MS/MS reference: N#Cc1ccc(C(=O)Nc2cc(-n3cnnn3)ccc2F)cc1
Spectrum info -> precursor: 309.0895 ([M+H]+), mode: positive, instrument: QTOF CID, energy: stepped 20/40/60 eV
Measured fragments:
| m/z | rel_int | annotation |
| :--- | :--- | :--- |
| 75.0229 | 0.07 | C6H3+ |
| 76.0188 | 0.02 |  |
| 102.0341 | 0.78 | C7H4N+ |
| 105.0451 | 0.08 |  |
| 108.0247 | 0.02 | C6H3FN+ |
| 130.0294 | 1.00 | C8H4NO+ |
| 132.0560 | 0.25 |  |
| 153.0471 | 0.02 |  |
| 263.0737 | 0.07 |  |
| 266.0729 | 0.06 |  |
